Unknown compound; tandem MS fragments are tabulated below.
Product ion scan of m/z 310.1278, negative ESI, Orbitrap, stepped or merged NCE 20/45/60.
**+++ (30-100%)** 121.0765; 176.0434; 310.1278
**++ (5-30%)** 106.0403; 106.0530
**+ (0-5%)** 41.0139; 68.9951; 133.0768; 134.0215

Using [M-H]-, the arithmetic 310.1278 + 1.0073 gives 311.1351 Da for M.
Candidates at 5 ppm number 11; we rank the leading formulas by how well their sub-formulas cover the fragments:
C14H16F3N5 -2.3 ppm, 100%
C11H17N7O4 +2.8 ppm, 97%
C9H22N5O5P -2.5 ppm, 86%
Second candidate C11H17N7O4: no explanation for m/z 68.9951. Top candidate C14H16F3N5: CF3-.
The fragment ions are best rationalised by C14H16F3N5 (delta -2.3 ppm, RDBE 8).
Product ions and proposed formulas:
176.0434 C6H5F3N3-, loss of C8H10N2
121.0765 C7H9N2-, loss of C7H6F3N3
106.0403 C5H4N3-, loss of C9H11F3N2
68.9951 CF3-, loss of C13H15N5
Annotated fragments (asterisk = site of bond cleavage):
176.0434 *N(*)c1nc(C)cc(C(F)(F)F)n1
68.9951 *C(F)(F)F
Best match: Cc1cc(C(F)(F)F)nc(N2CCC(c3ncc[nH]3)CC2)n1 [C14H16F3N5]
